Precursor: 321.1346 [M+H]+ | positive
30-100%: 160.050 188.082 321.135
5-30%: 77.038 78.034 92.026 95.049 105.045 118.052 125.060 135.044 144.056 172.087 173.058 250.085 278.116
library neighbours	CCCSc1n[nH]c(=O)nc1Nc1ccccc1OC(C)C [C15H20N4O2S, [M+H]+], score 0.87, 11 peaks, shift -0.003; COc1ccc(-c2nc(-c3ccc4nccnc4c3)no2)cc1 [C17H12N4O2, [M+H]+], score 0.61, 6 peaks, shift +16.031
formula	C18H16N4O2
diagnostic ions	77.038 = phenyl
rdbe	13
smiles	CCn1cnc2ccc(-c3noc(-c4cccc(OC)c4)n3)cc21
name	1-ETHYL-6-[5-(3-METHOXYPHENYL)-1,2,4-OXADIAZOL-3-YL]-1H-1,3-BENZODIAZOLE
instrument	Orbitrap ID-X, MSn scans merged into one pseudo-MS2
collision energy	merged NCE 20/40/60
